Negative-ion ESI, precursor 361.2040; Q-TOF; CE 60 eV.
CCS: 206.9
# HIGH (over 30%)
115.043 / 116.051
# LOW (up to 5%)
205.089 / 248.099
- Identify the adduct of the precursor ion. [M-H]-
- Mass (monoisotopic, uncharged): 362.2107
- Provide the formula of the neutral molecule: C22H26N4O
- What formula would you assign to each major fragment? 116.051 C8H6N-; 115.043 C8H5N-
- Translate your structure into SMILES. c1c(C(=O)Nc2ccc(CN3CCN(CC)CC3)cc2)[nH]c2ccccc12
